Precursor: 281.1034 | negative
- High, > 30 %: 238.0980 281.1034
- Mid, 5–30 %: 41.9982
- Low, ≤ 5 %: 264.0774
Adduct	[M-H]-
Candidate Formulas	C10H15ClN8 (-0.5 ppm), C12H18ClF3N2 (-1.4 ppm), C12H20F2O3S (+2.0 ppm), C15H14N4O2 (-3.5 ppm); 14 CHNOPSFCl formulas within 5 ppm
Formula	C15H14N4O2
Fragments	264.0774 C15H10N3O2-; 238.0980 C14H12N3O-; 41.9982 CNO-
Diagnostic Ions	41.9982 = cyanate
Class	Indoles and derivatives / Indolines
Smiles	CC(=C1C(=O)Nc2ccc(NC(N)=O)cc21)c1ccc[nH]1
Instrument	Orbitrap ID-X
Collision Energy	20% (normalized)
